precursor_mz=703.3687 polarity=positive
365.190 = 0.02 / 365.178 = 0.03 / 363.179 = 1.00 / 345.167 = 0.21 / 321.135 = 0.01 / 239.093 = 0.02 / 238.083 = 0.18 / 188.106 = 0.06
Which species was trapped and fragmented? [2M+Na]+
Determine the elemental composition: C19H24N4O2
Suggested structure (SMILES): CC(C)n1cc(NC(=O)C(c2ccccc2)N2CCCCC2=O)cn1
MS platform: Bruker timsTOF Pro 2
Which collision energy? 60 eV
CCS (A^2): 266.0
